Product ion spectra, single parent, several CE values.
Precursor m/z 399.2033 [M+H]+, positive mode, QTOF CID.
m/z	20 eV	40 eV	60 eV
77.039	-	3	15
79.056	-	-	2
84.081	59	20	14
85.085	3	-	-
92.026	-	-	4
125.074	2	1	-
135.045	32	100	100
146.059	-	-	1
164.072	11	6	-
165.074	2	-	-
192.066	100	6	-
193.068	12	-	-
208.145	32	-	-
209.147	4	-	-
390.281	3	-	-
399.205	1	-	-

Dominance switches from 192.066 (C10H10NO3+) to 135.045 (C8H7O2+) across the collision energy range.
Major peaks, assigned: 208.145 C11H18N3O+; 192.066 C10H10NO3+; 164.072 C9H10NO2+; 135.045 C8H7O2+; 84.081 C5H10N+; 77.039 C6H5+. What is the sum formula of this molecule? C21H26N4O4. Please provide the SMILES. COc1ccccc1C(=O)NCC(=O)N1CCCCC1c1nnc(C2CCC2)o1. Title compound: N-{2-[2-(5-cyclobutyl-1,3,4-oxadiazol-2-yl)piperidin-1-yl]-2-oxoethyl}-2-methoxybenzamide.
